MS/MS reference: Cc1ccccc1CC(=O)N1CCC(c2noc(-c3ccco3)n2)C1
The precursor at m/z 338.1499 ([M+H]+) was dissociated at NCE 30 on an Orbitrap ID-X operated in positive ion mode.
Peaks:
strong (>30%): 206.092 [C10H12N3O2+]
medium (5-30%): 95.060 [C5H7N2+] 105.070 [C8H9+] 178.061 [C8H8N3O2+] 338.148 [C19H20N3O3+]
weak (<5%): 95.013 110.035 160.050 [C8H6N3O+]
